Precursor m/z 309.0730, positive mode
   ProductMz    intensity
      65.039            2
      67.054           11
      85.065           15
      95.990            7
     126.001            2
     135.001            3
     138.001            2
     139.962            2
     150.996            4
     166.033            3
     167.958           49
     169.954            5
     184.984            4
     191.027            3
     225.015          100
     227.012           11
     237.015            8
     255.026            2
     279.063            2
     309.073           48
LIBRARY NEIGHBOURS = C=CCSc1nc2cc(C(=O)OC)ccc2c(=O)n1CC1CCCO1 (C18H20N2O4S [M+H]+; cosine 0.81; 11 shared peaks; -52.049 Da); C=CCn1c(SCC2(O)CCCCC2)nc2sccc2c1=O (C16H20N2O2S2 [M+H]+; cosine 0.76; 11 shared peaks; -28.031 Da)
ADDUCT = [M+H]+
FORMULA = C14H16N2O2S2
PRECURSOR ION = C14H17N2O2S2+
FRAGMENTS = 225.015 C9H9N2OS2+; 167.958 C6H2NOS2+; 85.065 C5H9O+
NAME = 2-(oxan-4-ylsulfanyl)-3-(prop-2-en-1-yl)-3H,4H-thieno[3,2-d]pyrimidin-4-one
SMILES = C=CCn1c(SC2CCOCC2)nc2ccsc2c1=O
INSTRUMENT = Bruker timsTOF Pro 2
COLLISION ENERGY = 20/40/60 eV combined
CCS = 165.4
